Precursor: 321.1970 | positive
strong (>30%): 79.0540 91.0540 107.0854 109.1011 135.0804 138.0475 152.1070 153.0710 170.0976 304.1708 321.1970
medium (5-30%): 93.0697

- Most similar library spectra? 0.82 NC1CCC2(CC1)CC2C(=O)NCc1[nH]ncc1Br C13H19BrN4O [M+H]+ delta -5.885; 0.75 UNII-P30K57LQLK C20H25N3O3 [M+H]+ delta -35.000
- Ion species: [M+H]+
- Exact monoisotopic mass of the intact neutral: 320.1900
- MolecularFormula: C18H25FN2O2
- Which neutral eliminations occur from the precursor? H3N (ammonia) to 304.1708
- SMILES: COc1ccc(F)cc1CCNC(=O)C1CC12CCC(N)CC2
- MS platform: Orbitrap ID-X
- Energy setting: stepped or merged NCE 20/30/60
